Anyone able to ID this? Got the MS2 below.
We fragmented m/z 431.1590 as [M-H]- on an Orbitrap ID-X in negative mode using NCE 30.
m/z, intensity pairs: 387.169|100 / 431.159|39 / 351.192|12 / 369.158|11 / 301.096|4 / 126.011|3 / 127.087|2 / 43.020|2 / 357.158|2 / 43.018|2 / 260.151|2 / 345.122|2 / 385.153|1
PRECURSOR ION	C20H24ClN6O3-
FRAGMENTS	387.169 C19H24ClN6O-; 369.158 C19H22ClN6-; 351.192 C19H23N6O-; 301.096 C14H14ClN6-; 126.011 C6H5ClN-
FORMULA	C20H25ClN6O3
GROUPS	carboxylic acid; alcohol; aniline nitrogen; benzene ring; imidazole; pyrimidine; aryl chloride
SMILES	CC(C)C(CO)Nc1nc(Nc2ccc(C(=O)O)c(Cl)c2)c2ncn(C(C)C)c2n1
NAME	Purvalanol B
